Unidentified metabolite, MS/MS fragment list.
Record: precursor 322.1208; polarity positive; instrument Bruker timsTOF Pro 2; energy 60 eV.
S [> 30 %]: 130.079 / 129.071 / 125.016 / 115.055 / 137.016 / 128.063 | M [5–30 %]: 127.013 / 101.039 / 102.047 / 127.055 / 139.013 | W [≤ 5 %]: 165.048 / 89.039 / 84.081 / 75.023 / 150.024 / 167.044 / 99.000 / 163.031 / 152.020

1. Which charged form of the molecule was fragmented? [M+H]+
2. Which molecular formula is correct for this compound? C17H20ClNO3
3. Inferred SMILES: O=C(O)C1CCCN(C(=O)C2(c3ccccc3Cl)CCC2)C1
